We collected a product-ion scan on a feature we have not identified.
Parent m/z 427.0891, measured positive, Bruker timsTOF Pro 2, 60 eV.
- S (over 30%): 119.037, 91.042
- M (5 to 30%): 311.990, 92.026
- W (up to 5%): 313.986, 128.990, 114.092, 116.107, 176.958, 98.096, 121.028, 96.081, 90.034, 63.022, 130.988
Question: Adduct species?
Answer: [M+H]+
Question: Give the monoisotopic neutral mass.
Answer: 426.0816
Question: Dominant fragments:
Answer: 311.990 C13H8ClFNO3S+; 128.990 C6H3ClF+; 116.107 C6H14NO+; 114.092 C6H12NO+; 91.042 C6H5N+
Question: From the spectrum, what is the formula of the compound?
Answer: C19H20ClFN2O4S
Question: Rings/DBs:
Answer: 10
Question: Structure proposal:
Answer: O=C(c1ccc(NS(=O)(=O)c2cc(F)ccc2Cl)cc1)N1CCC(CO)CC1
